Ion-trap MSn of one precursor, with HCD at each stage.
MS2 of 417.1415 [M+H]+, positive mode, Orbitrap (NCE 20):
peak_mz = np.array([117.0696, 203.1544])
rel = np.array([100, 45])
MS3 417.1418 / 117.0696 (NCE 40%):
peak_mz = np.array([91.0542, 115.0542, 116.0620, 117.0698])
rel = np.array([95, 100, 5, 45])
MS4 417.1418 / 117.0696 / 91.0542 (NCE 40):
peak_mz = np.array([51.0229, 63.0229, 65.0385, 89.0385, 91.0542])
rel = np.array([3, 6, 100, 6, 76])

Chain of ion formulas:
C20H25N4O2S2+, minus C11H16N4O2S2 gives C9H9+, minus C2H2 gives C7H7+
Formula	C20H24N4O2S2
Smiles	NS(=O)(=O)c1ccc(NC(=S)N2CCN(CC=Cc3ccccc3)CC2)cc1
